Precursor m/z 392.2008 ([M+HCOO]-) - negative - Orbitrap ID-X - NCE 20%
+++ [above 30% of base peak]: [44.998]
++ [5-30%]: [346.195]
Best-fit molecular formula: C19H29N3OS. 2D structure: Cc1ccc(NC(=O)NCC2CCN(C3CCSC3)CC2)cc1C.
